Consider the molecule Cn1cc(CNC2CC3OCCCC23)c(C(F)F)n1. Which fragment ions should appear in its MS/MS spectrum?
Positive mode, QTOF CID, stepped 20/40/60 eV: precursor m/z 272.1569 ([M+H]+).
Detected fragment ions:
95.061:6 145.058:100[C6H7F2N2+] 272.158:16[C13H20F2N3O+]
